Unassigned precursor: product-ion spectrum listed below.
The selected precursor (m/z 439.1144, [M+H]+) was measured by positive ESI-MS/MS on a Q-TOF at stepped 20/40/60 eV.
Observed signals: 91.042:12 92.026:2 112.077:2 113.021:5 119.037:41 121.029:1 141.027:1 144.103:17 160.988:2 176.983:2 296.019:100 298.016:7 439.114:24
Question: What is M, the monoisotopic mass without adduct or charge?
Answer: 438.1061
Question: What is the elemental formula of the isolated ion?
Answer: C20H21F2N2O5S+
Question: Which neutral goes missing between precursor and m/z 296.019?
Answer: C7H13NO2
Question: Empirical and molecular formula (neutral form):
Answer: C20H20F2N2O5S
Question: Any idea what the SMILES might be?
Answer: COC(=O)C1CCN(C(=O)c2ccc(NS(=O)(=O)c3ccc(F)c(F)c3)cc2)CC1
Question: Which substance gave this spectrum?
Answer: methyl 1-[4-(3,4-difluorobenzenesulfonamido)benzoyl]piperidine-4-carboxylate
